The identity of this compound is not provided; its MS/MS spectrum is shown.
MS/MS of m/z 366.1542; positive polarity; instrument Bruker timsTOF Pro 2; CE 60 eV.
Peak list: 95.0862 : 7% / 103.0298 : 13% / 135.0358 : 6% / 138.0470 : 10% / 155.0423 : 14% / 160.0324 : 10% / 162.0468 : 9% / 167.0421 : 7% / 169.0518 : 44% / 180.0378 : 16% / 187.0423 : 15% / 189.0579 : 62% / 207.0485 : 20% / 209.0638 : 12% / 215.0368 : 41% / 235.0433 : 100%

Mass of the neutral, [M+H]+ basis: 366.1542 - 1.0073 = 365.1469 Da
Accurate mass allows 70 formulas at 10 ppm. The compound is C17H18F3N5O (+1.6 ppm, 10 rings plus double bonds).
Diagnostic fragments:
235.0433 C10H5F2N4O+, loss of C7H14FN
215.0368 C10H4FN4O+, loss of C7H15F2N
209.0638 C9H7F2N4+, loss of C8H12FNO
95.0862 C7H11+, loss of C10H8F3N5O
Bond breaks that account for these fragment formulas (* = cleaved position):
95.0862 *CCCC(*)C1CC1
The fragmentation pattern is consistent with O=C(Nc1ccn(-c2ncccc2C(F)(F)F)n1)N1CCCC1C1CC1, formula C17H18F3N5O.
